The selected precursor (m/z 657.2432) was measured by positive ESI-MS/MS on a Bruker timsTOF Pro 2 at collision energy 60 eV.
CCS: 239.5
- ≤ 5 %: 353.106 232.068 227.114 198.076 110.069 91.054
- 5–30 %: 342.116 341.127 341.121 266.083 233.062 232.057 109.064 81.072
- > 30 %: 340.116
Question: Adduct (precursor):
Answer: [2M+Na]+
Question: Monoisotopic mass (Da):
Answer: 317.1263
Question: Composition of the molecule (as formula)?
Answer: C17H19NO5
Question: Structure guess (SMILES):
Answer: COc1cc(C(=O)NC(C)c2ccc(C)o2)cc2c1OCCO2
